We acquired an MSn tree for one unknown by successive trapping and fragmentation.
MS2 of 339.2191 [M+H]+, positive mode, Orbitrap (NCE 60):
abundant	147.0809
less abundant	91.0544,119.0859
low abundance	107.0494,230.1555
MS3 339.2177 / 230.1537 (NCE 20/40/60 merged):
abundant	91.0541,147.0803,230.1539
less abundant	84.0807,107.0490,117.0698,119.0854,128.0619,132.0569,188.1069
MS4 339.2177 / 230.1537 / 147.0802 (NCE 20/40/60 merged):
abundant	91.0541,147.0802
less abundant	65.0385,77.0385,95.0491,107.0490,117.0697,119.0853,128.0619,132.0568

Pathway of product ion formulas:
C20H27N4O+, minus C5H7N3 gives C15H20NO+, minus C5H9N gives C10H11O+
FORMULA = C20H26N4O
NAME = N-{1-[2-(2,3-dihydro-1-benzofuran-5-yl)ethyl]piperidin-4-yl}-N-methylpyrimidin-4-amine
SMILES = CN(c1ccncn1)C1CCN(CCc2ccc3c(c2)CCO3)CC1
